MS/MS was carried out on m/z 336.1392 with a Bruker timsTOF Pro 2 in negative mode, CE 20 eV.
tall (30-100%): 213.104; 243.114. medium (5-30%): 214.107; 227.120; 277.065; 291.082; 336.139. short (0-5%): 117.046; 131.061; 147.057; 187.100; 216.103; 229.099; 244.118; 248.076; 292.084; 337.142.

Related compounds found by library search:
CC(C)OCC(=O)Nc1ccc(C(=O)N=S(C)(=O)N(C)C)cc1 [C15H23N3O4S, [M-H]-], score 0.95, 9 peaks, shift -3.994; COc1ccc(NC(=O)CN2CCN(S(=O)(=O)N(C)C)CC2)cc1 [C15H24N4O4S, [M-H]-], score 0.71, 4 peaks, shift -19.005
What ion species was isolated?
[M-H]-
Formulas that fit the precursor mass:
C16H23N3O3S (+1.4 ppm), C10H24N7O2PS (+4.4 ppm), C12H19N9OS (+9.3 ppm); 46 CHNOPSFCl formulas within 10 ppm
Which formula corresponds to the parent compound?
C16H23N3O3S
What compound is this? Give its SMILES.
c1cc(NC(=O)C2CC2(C)C)ccc1C(=O)N=S(C)(=O)N(C)C
Common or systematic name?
N-[(dimethylamino)(methyl)oxo-lambda6-sulfanylidene]-4-[(1S)-2,2-dimethylcyclopropaneamido]benzamide
